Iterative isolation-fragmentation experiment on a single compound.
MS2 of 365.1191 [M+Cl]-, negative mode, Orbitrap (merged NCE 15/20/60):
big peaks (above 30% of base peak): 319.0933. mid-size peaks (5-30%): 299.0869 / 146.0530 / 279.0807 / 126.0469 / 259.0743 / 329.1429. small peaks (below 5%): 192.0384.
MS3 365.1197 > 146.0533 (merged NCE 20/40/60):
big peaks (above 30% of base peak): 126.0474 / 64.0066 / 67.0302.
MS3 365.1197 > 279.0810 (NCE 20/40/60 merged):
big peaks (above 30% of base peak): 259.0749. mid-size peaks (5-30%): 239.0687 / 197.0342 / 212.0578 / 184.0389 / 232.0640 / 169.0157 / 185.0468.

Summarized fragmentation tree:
C14H20ClF2N4O3- -(C9H14ClNO3)-> C5H6F2N3-
1. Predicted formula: C14H20F2N4O3
2. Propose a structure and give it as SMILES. Cn1ncc(NC(=O)N2CCOC(C3CCCO3)C2)c1C(F)F
